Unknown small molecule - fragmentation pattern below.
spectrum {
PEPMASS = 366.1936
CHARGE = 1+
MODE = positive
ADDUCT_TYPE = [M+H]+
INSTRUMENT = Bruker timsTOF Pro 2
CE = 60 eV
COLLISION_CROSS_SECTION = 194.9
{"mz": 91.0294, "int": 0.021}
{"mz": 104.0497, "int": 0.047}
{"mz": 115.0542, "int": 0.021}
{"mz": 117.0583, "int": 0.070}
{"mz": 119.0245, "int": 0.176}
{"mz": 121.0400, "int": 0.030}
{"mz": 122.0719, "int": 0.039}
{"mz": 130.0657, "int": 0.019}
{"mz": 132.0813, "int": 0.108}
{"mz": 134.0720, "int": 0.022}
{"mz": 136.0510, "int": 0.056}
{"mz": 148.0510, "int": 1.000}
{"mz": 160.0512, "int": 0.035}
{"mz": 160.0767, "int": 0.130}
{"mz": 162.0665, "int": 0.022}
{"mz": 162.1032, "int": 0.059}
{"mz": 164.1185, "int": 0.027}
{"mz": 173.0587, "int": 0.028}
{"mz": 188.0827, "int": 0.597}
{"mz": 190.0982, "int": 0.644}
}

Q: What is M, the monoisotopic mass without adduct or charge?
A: 365.1852
Q: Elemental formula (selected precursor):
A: C20H24N5O2+
Q: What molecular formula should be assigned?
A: C20H23N5O2
Q: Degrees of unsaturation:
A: 12
Q: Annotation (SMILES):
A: O=C(Nc1ccc(N2CCCC2)nc1)NC1CC(=O)N(c2ccccc2)C1
